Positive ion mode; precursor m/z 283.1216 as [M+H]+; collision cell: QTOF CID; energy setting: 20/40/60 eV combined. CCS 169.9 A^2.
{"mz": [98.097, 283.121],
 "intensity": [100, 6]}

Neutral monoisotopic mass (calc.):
282.1135
Write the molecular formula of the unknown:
C14H19ClN2O2
Key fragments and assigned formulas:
98.097 C6H12N+
Structure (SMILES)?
COc1ccc(Cl)cc1NC(=O)C(C)N1CCCC1
